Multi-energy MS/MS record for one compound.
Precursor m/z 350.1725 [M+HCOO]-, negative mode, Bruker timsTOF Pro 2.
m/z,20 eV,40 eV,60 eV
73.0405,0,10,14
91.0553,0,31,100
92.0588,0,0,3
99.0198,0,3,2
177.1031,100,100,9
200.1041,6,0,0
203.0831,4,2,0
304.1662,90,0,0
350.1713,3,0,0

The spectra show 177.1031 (C10H13N2O-) as the strongest signal at low energy, with 91.0553 (C7H7-) taking its place at high energy.
Question: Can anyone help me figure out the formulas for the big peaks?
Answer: 304.1662 C16H22N3O3-; 177.1031 C10H13N2O-; 91.0553 C7H7-; 73.0405 C2H5N2O-
Question: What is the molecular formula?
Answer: C16H23N3O3
Question: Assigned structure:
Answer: O=C(CNC(=O)NCC1CCCO1)NCCc1ccccc1
